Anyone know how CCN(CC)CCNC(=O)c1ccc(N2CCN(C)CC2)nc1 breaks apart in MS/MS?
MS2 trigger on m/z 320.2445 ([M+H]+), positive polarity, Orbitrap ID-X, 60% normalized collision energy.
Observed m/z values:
High (above 30% of base peak): [247.1554	204.1131]
Mid (5-30%): [190.0976	147.0551	106.0286	98.0836]
Low (below 5%): [135.0914	119.0603]
